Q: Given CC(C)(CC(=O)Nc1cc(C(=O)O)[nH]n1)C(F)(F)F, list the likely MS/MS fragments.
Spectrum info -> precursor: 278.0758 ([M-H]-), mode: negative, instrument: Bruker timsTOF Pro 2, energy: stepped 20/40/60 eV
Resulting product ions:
{193.0597, 100.0} {278.0765, 45.2} {234.0865, 24.8} {82.0419, 16.6} {168.0646, 4.6} {105.0462, 4.2} {65.0156, 4.0} {151.0373, 3.0} {153.0466, 2.7}
